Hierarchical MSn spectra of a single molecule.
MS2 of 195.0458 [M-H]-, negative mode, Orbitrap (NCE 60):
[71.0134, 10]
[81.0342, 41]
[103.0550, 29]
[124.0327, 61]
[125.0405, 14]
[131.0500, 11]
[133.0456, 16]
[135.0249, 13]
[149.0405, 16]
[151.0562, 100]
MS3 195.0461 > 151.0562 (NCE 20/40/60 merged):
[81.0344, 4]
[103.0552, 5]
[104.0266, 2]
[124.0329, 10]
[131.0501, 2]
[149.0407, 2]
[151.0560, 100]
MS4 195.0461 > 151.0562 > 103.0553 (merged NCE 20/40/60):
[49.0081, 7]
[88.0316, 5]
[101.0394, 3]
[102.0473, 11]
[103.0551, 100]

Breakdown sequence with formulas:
C10H8FO3- -(CO2)-> C9H8FO- -(CHFO)-> C8H7-
Which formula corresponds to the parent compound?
C10H9FO3
What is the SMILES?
O=C(O)C1CCc2ccc(F)cc2O1
